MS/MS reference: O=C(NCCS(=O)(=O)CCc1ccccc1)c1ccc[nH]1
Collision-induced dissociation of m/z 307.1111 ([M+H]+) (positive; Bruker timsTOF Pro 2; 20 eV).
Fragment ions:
strong (>30%): 94.029 [C5H4NO+] 214.091 [C10H16NO2S+]
medium (5-30%): 68.050 [C4H6N+] 105.070 [C8H9+] 307.113 [C15H19N2O3S+]
weak (<5%): 216.083 216.089 240.070 [C11H14NO3S+]
